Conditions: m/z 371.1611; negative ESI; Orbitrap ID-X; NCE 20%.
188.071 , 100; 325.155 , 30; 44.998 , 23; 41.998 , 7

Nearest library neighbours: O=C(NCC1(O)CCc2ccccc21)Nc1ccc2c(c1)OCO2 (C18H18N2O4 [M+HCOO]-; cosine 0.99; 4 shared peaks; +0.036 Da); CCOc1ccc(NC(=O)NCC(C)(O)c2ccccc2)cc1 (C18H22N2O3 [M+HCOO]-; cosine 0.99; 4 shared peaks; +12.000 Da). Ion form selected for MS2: [M+HCOO]-. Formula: C19H22N2O3. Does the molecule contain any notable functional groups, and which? alcohol; urea; benzene ring. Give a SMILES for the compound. CCOc1ccc(NC(=O)NCC2(O)Cc3ccccc3C2)cc1.
